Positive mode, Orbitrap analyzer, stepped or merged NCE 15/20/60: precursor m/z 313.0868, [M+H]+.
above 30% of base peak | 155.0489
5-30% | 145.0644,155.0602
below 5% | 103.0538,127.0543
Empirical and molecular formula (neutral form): C14H12N6OS. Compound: N-[(2-methyltetrazol-5-yl)carbamothioyl]naphthalene-1-carboxamide. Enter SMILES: Cn1nnc(NC(=S)NC(=O)c2cccc3ccccc23)n1.
